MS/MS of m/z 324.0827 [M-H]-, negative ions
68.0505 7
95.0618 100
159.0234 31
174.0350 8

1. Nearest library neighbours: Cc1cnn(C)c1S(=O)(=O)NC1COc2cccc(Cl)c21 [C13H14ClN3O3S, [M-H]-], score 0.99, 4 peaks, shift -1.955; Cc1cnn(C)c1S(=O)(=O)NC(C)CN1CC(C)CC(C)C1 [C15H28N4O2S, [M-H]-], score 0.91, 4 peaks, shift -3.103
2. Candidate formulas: C12H10F3N7O (+0.3 ppm), C14H16FN3O3S (+1.0 ppm), C10H15N9S2 (+2.4 ppm), C11H20ClF4NOS (+2.9 ppm); 64 CHNOPSFCl formulas within 10 ppm
3. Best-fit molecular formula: C14H16FN3O3S
4. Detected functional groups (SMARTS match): sulfonamide, benzene ring, pyrazole, aryl fluoride
5. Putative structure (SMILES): Cc1cnn(C)c1S(=O)(=O)NC1c2ccc(F)cc2OC1C
6. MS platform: Bruker timsTOF Pro 2
7. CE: 40 eV
8. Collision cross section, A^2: 166.4
